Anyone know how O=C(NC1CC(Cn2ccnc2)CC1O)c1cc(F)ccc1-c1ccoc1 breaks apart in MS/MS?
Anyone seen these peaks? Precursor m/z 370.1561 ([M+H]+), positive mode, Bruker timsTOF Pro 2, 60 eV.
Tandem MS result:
masses = { 69.0453, 77.0392, 79.0547, 133.0452, 161.0401, 189.0350 };
heights = { 5, 3, 2, 100, 67, 10 };
label = ["C3H5N2+", "", "C6H7+", "C9H6F+", "C10H6FO+", "C11H6FO2+"]
CCS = 189.3
